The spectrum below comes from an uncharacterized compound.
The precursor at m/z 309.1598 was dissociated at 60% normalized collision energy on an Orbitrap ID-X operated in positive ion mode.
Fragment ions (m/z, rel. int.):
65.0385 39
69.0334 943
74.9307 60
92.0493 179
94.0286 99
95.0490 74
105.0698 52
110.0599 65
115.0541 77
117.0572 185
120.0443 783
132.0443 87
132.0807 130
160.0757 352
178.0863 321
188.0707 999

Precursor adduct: [M+H]+. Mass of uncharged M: 308.1525. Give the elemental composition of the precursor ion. C19H21N2O2+. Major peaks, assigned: 188.0707 C11H10NO2+; 160.0757 C10H10NO+; 120.0443 C7H6NO+; 117.0572 C8H7N+; 69.0334 C4H5O+. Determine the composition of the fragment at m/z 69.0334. C4H5O+. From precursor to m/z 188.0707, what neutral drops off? C8H11N. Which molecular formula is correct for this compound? C19H20N2O2. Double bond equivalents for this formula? 11. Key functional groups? amide, benzene ring. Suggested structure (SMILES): CCN(C(=O)c1cccc(NC(=O)C2CC2)c1)c1ccccc1. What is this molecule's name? 3-[(cyclopropylcarbonyl)amino]-N-ethyl-N-phenylbenzamide.
